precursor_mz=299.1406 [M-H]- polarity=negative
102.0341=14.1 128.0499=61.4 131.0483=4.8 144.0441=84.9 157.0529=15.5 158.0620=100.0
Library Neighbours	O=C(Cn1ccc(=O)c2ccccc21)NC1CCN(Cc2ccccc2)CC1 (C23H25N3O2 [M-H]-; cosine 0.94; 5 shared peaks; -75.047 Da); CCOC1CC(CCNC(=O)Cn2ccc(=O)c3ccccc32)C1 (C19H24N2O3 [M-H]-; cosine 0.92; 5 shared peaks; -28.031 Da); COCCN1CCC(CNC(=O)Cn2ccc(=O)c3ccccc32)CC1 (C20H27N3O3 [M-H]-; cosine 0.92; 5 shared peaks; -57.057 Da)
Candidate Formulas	C17H20N2O3 (+1.6 ppm), C15H17FN6 (-6.7 ppm), C10H17FN8O2 (+6.8 ppm), C13H26ClFO4 (-8.3 ppm); 33 CHNOPSFCl formulas within 10 ppm
Formula	C17H20N2O3
Fragments	158.0620 C10H8NO-, 157.0529 C10H7NO-, 144.0441 C9H6NO-, 128.0499 C9H6N-
Smiles	O=C(Cn1ccc(=O)c2ccccc21)NCCC1CCCO1
Instrument	Bruker timsTOF Pro 2
Collision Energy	40 eV
Ccs	172.6
